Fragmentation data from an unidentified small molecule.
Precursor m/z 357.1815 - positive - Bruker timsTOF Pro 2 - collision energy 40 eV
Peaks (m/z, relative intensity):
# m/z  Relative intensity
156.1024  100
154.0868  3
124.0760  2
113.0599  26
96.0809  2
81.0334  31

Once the [M+H]+ adduct is accounted for, M = 357.1815 - 1.0073 = 356.1742 Da.
Q: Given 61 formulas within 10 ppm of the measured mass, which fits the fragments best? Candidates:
C13H24N8O2S -0.2 ppm, 100%
C17H25FN2O5 -1.5 ppm, 100%
C20H24N2O4 +1.7 ppm, 100%
Equal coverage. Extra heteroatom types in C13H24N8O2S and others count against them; C20H24N2O4 stands (+1.7 ppm, RDBE 10).
MS2 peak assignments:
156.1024 C8H14NO2+, loss of C12H11NO2
113.0599 C6H9O2+, loss of C14H16N2O2
81.0334 C5H5O+, loss of C15H20N2O3
Identified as methyl 1-({[(furan-2-yl)methyl](phenyl)carbamoyl}methyl)piperidine-4-carboxylate (C20H24N2O4); SMILES: COC(=O)C1CCN(CC(=O)N(Cc2ccco2)c2ccccc2)CC1
